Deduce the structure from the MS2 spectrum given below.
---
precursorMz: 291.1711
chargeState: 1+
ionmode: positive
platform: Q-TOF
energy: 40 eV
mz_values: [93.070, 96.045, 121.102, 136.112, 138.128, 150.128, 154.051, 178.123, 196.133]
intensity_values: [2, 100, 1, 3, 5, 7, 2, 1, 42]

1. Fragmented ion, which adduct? [M+H]+
2. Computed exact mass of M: 290.1630
3. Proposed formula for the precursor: C16H23N2O3+
4. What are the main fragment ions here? 196.133 C11H18NO2+, 150.128 C10H16N+, 96.045 C5H6NO+
5. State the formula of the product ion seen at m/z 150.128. C10H16N+
6. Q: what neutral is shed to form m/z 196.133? C5H5NO
7. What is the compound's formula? C16H22N2O3
8. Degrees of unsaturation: 7
9. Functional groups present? amide; pyrrolidine
10. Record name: 1-{4-azatricyclo[5.2.1.0,2,6]decan-4-yl}-2-[(5-methyl-1,3-oxazol-2-yl)methoxy]ethan-1-one
11. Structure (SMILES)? Cc1cnc(COCC(=O)N2CC3C4CCC(C4)C3C2)o1
